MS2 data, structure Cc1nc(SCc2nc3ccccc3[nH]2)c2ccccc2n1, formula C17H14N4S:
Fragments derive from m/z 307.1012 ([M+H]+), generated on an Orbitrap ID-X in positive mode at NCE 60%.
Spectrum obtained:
above 30% of base peak: 131.0602 | 5-30%: 104.0493 177.0479 273.1133
